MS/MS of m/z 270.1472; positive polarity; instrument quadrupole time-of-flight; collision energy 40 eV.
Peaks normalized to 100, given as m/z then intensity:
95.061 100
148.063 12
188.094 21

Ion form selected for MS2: [M+H]+. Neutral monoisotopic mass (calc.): 269.1389. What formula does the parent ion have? C13H16N7+. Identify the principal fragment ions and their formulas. 188.094 C9H10N5+, 148.063 C6H6N5+, 95.061 C5H7N2+. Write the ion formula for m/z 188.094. C9H10N5+. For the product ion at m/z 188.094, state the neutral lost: C4H6N2. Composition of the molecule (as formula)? C13H15N7. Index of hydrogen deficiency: 10. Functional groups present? aniline nitrogen, imidazole, pyrazole, pyrimidine. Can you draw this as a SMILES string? Cn1cc(CNc2ncnc3c2ncn3C2CC2)cn1.
